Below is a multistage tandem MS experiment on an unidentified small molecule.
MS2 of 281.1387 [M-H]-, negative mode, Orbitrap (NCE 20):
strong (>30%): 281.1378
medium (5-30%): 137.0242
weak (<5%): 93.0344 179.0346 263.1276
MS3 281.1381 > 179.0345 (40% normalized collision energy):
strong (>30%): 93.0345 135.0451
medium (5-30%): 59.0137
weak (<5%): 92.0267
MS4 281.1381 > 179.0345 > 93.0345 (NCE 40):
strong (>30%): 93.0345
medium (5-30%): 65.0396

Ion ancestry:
C15H21O5- -(C6H14O)-> C9H7O4- -(C3H2O3)-> C6H5O-
formula: C15H22O5
class: Sesquiterpenoids
np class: Terpenoids > Sesquiterpenoids > Bisabolane sesquiterpenoids
smiles: CC(C)(O)CCCC(C)(O)c1ccc(C(=O)O)cc1O
name: Hydroxysydonic acid
main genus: Aspergillus
